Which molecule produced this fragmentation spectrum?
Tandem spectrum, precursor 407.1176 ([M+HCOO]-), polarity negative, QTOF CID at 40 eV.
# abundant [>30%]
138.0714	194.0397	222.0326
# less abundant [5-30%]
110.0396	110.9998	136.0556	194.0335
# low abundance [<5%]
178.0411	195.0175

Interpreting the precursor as [M+HCOO]- gives M = 407.1176 - 44.9982, i.e. 362.1194 Da.
Of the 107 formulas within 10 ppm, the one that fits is C19H20ClFN2O2 (-0.9 ppm, RDBE 10).
Consistent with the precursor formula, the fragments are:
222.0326 C11H9ClNO2-, loss of C9H12FNO2
178.0411 C10H9ClN-, loss of C10H12FNO4
138.0714 C8H9FN-, loss of C12H12ClNO4
136.0556 C8H7FN-, loss of C12H14ClNO4
110.0396 C6H5FN-, loss of C14H16ClNO4
Interpreted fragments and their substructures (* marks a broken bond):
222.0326 *C(=O)CCCNC(=O)c1ccc(Cl)cc1
138.0714 *N(CC)c1ccc(F)cc1
136.0556 *N(CC)c1ccc(F)cc1
110.0396 *N(*)c1ccc(F)cc1
Everything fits CCN(C(=O)CCCNC(=O)c1ccc(Cl)cc1)c1ccc(F)cc1, a C19H20ClFN2O2 molecule.
